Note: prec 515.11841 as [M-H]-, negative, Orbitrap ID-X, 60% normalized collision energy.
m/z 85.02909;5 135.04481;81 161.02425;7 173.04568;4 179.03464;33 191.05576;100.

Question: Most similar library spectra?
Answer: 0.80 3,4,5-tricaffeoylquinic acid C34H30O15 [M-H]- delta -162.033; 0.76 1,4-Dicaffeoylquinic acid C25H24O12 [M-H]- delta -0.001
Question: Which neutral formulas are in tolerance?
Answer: C19H31ClFN2O7PS (-1.0 ppm), C25H24O12 (-2.1 ppm), C21H25F5O7S (+3.0 ppm); 286 CHNOPSFCl formulas within 5 ppm
Question: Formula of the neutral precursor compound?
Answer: C25H24O12
Question: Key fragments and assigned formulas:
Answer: 191.05576 C7H11O6-, 179.03464 C9H7O4-, 135.04481 C8H7O2-
Question: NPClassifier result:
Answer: Shikimates and Phenylpropanoids / Phenylpropanoids (C6-C3)
Question: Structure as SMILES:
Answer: O=C(C=Cc1ccc(O)c(O)c1)OC1CC(O)(C(=O)O)CC(OC(=O)C=Cc2ccc(O)c(O)c2)C1O
Question: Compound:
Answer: Dicaffeoylquinic acid
Question: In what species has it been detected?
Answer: Ipomoea batatas, Solidago canadensis and others
